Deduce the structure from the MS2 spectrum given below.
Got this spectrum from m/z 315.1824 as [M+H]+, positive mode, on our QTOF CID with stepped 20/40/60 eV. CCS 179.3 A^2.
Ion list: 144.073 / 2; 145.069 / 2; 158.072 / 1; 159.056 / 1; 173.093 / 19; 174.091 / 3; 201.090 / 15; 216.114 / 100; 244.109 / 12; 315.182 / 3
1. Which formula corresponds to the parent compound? C17H22N4O2
2. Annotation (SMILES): CN(C(=O)CN(C)c1cc(-c2ccc(OC)cc2)[nH]n1)C1CC1
